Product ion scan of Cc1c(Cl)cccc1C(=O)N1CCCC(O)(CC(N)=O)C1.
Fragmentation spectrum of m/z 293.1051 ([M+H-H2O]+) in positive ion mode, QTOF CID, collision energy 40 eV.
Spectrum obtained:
(82.066 12)
(84.081 36)
(92.058 19)
(110.061 35)
(112.077 100)
(126.018 23)
(136.040 14)
(153.012 34)
(189.095 22)
CCS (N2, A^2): 166.7
